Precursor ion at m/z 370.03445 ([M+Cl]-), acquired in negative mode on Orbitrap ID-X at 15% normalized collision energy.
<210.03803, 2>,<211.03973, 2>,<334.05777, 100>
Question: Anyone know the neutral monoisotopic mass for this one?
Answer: 335.0650
Question: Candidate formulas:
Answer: C16H17NO3S2 (+0.2 ppm), C14H17ClF2NO2P (-0.9 ppm), C11H18ClN5OS2 (+2.7 ppm), C10H20Cl2FN3O2S (+3.9 ppm), C11H18ClF3NO3P (-4.3 ppm); 45 CHNOPSFCl formulas within 5 ppm
Question: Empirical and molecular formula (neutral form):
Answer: C16H17NO3S2
Question: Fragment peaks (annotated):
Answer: 334.05777 C16H16NO3S2-
Question: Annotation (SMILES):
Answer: C(C)OC(=O)c1sc(NC(=O)CSc2ccccc2)cc1C
